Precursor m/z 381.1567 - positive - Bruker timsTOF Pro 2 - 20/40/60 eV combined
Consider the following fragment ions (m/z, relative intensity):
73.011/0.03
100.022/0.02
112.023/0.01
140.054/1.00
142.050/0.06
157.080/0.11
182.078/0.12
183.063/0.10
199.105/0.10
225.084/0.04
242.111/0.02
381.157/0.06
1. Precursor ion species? [M+H]+
2. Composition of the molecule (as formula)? C18H22F2N4OS
3. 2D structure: Cc1csc(C(C)(C)NC(=O)NC2CCN(c3c(F)cccc3F)C2)n1
